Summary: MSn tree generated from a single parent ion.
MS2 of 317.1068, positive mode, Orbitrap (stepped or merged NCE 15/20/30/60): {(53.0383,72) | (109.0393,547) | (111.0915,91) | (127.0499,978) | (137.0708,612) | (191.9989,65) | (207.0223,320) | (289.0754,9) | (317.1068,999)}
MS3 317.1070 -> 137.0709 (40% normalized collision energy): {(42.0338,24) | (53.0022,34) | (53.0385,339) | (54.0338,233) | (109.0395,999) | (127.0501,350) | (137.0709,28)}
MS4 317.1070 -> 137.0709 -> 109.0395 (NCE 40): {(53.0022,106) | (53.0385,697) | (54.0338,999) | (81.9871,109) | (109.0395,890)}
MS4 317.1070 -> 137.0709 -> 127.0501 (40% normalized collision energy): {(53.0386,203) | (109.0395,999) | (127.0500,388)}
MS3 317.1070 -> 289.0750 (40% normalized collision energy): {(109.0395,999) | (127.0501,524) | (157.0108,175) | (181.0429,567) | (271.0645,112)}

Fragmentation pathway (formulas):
C15H17N4O2S+ -(C8H8N2OS)-> C7H9N2O+ -(C2H4)-> C5H5N2O+
C15H17N4O2S+ -(C2H4)-> C13H13N4O2S+
Question: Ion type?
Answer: [M+H]+
Question: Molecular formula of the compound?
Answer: C15H16N4O2S
Question: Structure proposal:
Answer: CCn1nc(C)cc1C(=O)Nc1nc2ccc(OC)cc2s1
Question: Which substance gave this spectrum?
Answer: 1-ethyl-N-(6-methoxy-1,3-benzothiazol-2-yl)-3-methyl-1H-pyrazole-5-carboxamide
